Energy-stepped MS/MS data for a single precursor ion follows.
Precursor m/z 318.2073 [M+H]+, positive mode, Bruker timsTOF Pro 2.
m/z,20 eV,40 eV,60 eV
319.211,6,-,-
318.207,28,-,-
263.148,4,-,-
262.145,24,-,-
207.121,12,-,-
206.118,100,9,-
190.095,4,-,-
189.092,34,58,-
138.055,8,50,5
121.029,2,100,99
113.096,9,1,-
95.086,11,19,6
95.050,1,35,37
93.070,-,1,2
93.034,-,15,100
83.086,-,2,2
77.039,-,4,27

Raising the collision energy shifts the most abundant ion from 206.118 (C12H16NO2+) to 93.034 (C6H5O+).
- Write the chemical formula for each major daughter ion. 262.145 C15H20NO3+, 206.118 C12H16NO2+, 189.092 C12H13O2+, 138.055 C7H8NO2+, 121.029 C7H5O2+, 95.086 C7H11+, 95.050 C6H7O+, 93.034 C6H5O+
- What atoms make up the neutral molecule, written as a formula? C19H27NO3
- Which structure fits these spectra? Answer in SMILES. CC1(C)CC(NC(=O)c2cccc(OC3CCCC3)c2)CCO1
